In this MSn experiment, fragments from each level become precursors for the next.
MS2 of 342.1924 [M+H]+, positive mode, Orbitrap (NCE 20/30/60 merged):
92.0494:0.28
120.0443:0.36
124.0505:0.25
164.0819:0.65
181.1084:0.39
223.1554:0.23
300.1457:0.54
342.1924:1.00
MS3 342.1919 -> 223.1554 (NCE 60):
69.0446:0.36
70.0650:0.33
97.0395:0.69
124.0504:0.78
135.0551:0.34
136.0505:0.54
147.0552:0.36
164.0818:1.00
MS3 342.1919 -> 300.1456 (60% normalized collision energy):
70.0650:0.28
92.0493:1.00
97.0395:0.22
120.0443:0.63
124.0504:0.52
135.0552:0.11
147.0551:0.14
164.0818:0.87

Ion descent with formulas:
C18H24N5O2+ -(C7H5NO)-> C11H19N4O+
C18H24N5O2+ -(C3H6)-> C15H18N5O2+
Empirical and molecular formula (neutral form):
C18H23N5O2
What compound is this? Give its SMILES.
CCCOc1nccnc1N1CCC(NC(=O)Cc2cccnc2)C1
Which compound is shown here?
N-[1-(3-PROPOXYPYRAZIN-2-YL)PYRROLIDIN-3-YL]-2-(PYRIDIN-3-YL)ACETAMIDE
